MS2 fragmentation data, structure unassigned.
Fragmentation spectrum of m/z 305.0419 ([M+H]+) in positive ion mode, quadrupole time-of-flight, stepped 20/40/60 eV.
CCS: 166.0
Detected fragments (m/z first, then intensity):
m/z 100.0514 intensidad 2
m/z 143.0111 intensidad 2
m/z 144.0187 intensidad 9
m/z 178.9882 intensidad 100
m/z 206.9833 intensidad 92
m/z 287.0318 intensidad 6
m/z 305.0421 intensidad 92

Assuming [M+H]+, subtracting the adduct gives 305.0419 - 1.0073 = 304.0346 Da for the neutral.
formula_candidates=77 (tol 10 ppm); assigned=C11H8ClF3N4O; error=+2.5 ppm; rdbe=8
Consistent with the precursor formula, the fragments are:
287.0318 C11H7ClF3N4+, loss of water (H2O)
206.9833 C8H3ClF3O+, loss of C3H6N4
178.9882 C7H3ClF3+, loss of C4H6N4O
Conclusion: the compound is Cn1cnnc1NC(=O)c1cc(Cl)cc(C(F)(F)F)c1, formula C11H8ClF3N4O.
